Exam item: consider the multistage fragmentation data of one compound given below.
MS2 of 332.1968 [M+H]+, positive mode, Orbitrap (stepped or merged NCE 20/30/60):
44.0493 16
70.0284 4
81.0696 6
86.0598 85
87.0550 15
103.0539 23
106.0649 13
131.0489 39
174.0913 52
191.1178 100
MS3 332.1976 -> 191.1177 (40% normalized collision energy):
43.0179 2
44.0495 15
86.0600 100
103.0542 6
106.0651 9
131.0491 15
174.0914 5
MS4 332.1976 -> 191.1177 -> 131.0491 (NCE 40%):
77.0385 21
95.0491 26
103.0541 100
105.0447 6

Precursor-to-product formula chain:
C18H26N3O3+ -(C7H11NO2)-> C11H15N2O+ -(C2H8N2)-> C9H7O+
1. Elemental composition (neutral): C18H25N3O3
2. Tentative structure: O=C1CC(c2ccccc2)N(C(=O)NC2CCC(O)CC2)CCN1
